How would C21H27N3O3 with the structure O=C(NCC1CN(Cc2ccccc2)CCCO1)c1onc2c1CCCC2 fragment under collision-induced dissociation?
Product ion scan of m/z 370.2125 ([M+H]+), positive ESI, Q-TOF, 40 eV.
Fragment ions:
[91.0550  100 <C7H7+> / 112.0763  7 <C6H10NO+> / 370.2145  7 <C21H28N3O3+> / 204.1380  6 <C13H18NO+> / 223.1071  3 <C11H15N2O3+> / 134.0967  3 <C9H12N+> / 212.1057  2 / 167.0849  2 / 260.1389  2 <C14H18N3O2+>]
Ion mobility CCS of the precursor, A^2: 189.4
